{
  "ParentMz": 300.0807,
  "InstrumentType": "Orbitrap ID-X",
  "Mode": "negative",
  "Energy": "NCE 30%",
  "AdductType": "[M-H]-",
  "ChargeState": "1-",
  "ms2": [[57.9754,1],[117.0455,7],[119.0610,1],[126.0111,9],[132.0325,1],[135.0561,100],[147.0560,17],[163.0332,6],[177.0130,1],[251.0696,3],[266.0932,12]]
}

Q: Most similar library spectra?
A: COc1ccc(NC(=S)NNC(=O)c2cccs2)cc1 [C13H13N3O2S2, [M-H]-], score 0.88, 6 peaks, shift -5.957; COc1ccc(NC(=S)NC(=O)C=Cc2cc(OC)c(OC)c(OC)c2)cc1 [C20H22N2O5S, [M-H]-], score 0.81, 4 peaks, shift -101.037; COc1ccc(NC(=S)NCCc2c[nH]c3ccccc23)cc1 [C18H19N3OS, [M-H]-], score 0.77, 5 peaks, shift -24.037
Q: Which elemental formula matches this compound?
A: C15H15N3O2S
Q: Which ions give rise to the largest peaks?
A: 163.0332 C8H7N2S-, 135.0561 C7H7N2O-, 117.0455 C7H5N2-
Q: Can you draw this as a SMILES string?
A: COc1ccccc1NC(=S)NNC(=O)c1ccccc1
